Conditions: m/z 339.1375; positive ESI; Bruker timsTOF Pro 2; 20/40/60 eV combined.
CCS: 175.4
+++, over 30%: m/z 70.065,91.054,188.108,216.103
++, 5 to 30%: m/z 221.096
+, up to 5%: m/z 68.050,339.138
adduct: [M+H]+
fragments: 216.103 C13H14NO2+, 188.108 C12H14NO+, 91.054 C7H7+, 70.065 C4H8N+
formula: C16H22N2O4S
smiles: CS(=O)(=O)CCNC(=O)C1CCCN1C(=O)Cc1ccccc1
